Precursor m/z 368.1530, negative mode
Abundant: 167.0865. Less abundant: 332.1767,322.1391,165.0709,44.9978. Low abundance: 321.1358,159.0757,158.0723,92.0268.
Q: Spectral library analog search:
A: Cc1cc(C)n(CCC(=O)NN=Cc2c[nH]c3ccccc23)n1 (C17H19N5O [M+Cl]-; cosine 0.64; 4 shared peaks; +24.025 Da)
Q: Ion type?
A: [M+Cl]-
Q: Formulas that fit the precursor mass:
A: C11H21F2N9O (-0.3 ppm), C21H23N3O (-1.5 ppm), C8H22F3N9O2 (-3.8 ppm); 11 CHNOPSFCl formulas within 5 ppm
Q: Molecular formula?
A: C21H23N3O
Q: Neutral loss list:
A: ClH (hydrogen chloride) to 332.1767
Q: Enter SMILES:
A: Cc1cc(NC(=O)C(c2ccccc2)c2ccccc2)n(C(C)C)n1
Q: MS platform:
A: Orbitrap ID-X, MSn scans merged into one pseudo-MS2
Q: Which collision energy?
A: NCE 15/20/40/60 merged
